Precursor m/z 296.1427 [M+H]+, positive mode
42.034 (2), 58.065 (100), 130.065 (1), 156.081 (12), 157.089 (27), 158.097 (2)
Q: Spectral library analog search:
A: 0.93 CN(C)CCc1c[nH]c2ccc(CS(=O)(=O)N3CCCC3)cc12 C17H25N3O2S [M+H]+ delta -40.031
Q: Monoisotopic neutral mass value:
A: 295.1354
Q: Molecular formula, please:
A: C14H21N3O2S
Q: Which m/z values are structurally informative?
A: 58.065 = dimethyliminium
Q: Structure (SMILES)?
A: CNS(=O)(=O)Cc1ccc2[nH]cc(CCN(C)C)c2c1
Q: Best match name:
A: sumatriptan
Q: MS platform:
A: Orbitrap ID-X
Q: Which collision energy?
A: 60% (normalized)
